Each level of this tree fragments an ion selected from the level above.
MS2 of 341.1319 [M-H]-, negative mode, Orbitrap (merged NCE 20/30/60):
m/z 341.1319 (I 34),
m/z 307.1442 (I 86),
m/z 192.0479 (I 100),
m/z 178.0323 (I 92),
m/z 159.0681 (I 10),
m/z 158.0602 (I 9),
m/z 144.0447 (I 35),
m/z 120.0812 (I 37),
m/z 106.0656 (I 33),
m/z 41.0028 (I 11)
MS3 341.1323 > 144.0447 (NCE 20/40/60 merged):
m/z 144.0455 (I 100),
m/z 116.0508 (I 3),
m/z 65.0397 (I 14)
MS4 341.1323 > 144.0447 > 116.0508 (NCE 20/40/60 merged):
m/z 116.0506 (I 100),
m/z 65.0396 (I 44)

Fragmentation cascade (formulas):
C19H21N2O2S- -(C10H15NOS)-> C9H6NO- -(CO)-> C8H6N-
1. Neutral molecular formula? C19H22N2O2S
2. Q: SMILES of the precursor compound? CCc1ccccc1NC(=O)CSCC(=O)Nc1ccc(C)cc1
